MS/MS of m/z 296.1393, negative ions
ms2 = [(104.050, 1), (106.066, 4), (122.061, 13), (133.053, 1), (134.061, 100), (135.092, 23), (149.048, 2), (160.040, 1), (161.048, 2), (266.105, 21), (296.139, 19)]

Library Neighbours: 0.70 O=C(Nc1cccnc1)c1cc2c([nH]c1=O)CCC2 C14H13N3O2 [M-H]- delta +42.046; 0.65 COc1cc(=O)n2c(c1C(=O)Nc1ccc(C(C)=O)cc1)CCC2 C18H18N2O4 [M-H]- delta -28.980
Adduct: [M-H]-
Formula: C17H19N3O2
Fragments: 266.105 C16H14N2O2-; 135.092 C8H11N2-; 134.061 C8H8NO-; 122.061 C7H8NO-; 106.066 C7H8N-
Smiles: CNCc1ccc(NC(=O)c2c[nH]c3c2C(=O)CCC3)cc1
Instrument: Orbitrap ID-X
Collision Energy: NCE 45
